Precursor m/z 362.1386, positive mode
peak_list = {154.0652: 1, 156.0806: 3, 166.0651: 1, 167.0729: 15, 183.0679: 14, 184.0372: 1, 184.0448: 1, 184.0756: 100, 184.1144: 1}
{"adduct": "[M+H]+", "candidate_formulas": "C22H19NO4 (-0.2 ppm), C11H24FN3O7S (-1.6 ppm), C12H28NO7PS (-3.0 ppm), C10H22F2N5O5P (-3.7 ppm), C14H24Cl2F3N3 (+3.8 ppm); 43 CHNOPSFCl formulas within 5 ppm", "formula": "C22H19NO4", "fragments": "184.0756 C12H10NO+, 183.0679 C12H9NO+, 167.0729 C12H9N+", "smiles": "CC(=O)Oc1ccc(C(c2ccc(OC(C)=O)cc2)c2ccccn2)cc1", "name": "bisacodyl", "instrument": "Orbitrap ID-X", "collision_energy": "NCE 60"}
